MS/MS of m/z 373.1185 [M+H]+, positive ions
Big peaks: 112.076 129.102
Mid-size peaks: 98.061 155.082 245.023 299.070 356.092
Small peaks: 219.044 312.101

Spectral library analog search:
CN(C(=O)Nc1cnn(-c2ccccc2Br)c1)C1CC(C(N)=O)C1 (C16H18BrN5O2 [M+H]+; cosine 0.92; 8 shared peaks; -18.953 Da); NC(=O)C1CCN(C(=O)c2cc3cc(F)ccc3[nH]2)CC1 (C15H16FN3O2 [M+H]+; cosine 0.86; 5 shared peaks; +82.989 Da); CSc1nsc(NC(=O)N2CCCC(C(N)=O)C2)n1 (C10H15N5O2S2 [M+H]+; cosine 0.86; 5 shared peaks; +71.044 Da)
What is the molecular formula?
C17H17ClN6O2
Connectivity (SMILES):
c1(NC(=O)N(C)C2CC(C(N)=O)C2)ccn(-c2ccc(Cl)cc2C#N)n1
Instrument:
Bruker timsTOF Pro 2
Energy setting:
20 eV
Collision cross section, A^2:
189.8
